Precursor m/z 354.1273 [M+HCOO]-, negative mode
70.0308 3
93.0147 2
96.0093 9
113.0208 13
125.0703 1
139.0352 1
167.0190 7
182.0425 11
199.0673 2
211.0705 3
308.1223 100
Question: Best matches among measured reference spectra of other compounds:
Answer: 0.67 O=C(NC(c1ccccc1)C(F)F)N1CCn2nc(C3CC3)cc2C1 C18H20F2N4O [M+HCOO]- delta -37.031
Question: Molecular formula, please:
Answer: C15H17F2N3O2
Question: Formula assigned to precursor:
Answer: C16H18F2N3O4-
Question: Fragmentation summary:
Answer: 308.1223 C15H16F2N3O2-; 211.0705 C10H9F2N2O-; 182.0425 C9H6F2NO-; 167.0190 C8H3F2NO-; 113.0208 C6H3F2-
Question: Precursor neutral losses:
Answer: CH2O2 (formic acid from the adduct) to 308.1223
Question: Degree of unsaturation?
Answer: 8
Question: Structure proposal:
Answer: CCc1cc(CNC(=O)NC(C)c2ccc(F)c(F)c2)on1
Question: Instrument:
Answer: Bruker timsTOF Pro 2
Question: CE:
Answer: stepped 20/40/60 eV
Question: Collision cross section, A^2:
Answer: 182.8
